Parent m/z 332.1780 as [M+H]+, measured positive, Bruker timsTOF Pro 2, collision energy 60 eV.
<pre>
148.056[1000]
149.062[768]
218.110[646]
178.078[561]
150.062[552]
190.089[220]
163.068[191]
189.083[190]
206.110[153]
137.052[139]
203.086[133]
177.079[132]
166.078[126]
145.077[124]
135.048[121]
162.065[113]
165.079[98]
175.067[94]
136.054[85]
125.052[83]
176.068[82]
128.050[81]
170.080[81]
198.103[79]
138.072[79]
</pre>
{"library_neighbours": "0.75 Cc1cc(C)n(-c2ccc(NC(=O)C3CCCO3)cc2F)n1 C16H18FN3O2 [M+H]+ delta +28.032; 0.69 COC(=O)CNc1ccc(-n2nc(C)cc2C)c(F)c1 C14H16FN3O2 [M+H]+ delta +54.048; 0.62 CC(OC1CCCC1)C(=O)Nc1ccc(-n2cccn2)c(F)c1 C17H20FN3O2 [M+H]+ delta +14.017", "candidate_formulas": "C18H25N3OS (-3.4 ppm), C18H22FN3O2 (+3.4 ppm), C15H26ClF4N (+5.2 ppm), C15H26FN3O2S (-6.8 ppm); 36 CHNOPSFCl formulas within 10 ppm", "formula": "C18H22FN3O2", "groups": "amide; benzene ring; pyrazole; aryl fluoride", "smiles": "Cc1cc(C)n(-c2ccc(NC(=O)COC3CCCC3)cc2F)n1"}
